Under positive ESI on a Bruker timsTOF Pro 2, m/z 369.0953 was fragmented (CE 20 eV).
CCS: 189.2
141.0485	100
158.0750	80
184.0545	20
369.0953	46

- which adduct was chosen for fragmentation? [M+H]+
- Top-ranked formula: C16H18ClFN4OS
- Molecular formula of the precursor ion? C16H19ClFN4OS+
- Write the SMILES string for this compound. CN(C)c1nc(CNC(=O)NC2CC2c2ccc(Cl)c(F)c2)cs1
- What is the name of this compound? 3-[(1R,2S)-2-(4-chloro-3-fluorophenyl)cyclopropyl]-1-{[2-(dimethylamino)-1,3-thiazol-4-yl]methyl}urea
